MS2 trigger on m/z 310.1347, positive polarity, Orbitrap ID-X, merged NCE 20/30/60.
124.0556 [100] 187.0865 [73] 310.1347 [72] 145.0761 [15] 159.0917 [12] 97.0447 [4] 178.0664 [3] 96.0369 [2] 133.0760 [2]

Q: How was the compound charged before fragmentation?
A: [M+H]+
Q: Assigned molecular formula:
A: C18H16FN3O
Q: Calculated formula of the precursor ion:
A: C18H17FN3O+
Q: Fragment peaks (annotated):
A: 187.0865 C11H11N2O+, 145.0761 C9H9N2+, 124.0556 C7H7FN+
Q: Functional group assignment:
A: lactam, benzene ring, imidazole, aryl fluoride
Q: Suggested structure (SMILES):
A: Cn1c(C2CC(=O)N(c3ccc(F)cc3)C2)nc2ccccc21
